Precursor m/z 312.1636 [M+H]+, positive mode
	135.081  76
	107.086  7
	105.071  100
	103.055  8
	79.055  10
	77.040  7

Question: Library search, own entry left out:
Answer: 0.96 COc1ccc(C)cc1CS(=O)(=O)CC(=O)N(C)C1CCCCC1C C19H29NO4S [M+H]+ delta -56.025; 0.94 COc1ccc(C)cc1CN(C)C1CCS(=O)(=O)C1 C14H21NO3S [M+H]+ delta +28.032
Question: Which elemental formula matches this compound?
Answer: C16H25NO3S
Question: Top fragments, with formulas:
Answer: 135.081 C9H11O+; 107.086 C8H11+; 105.071 C8H9+; 103.055 C8H7+; 79.055 C6H7+; 77.040 C6H5+
Question: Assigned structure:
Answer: COc1cccc(CN2CCC(C)(C)S(=O)(=O)CC2)c1C
Question: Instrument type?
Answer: Bruker timsTOF Pro 2
Question: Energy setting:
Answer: 40 eV
Question: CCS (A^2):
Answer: 170.7
